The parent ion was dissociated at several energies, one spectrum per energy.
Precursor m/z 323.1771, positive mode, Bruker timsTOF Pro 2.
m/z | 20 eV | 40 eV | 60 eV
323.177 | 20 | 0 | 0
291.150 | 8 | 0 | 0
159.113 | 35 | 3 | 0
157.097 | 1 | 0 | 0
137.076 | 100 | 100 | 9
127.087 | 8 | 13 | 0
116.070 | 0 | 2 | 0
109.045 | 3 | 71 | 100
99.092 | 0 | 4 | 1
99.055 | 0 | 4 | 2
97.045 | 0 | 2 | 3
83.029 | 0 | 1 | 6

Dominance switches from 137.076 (C9H10F+) to 109.045 (C7H6F+) across the collision energy range.
Give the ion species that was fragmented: [M+H]+. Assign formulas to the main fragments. 159.113 C7H15N2O2+, 137.076 C9H10F+, 127.087 C6H11N2O+, 109.045 C7H6F+. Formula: C17H23FN2O3. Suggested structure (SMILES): COC(=O)N1CCCN(C(=O)C(C)(C)c2cccc(F)c2)CC1. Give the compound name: methyl 4-[2-(3-fluorophenyl)-2-methylpropanoyl]-1,4-diazepane-1-carboxylate.
